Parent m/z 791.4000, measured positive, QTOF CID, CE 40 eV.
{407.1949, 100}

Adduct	[2M+Na]+
Formula	C22H28N2O4
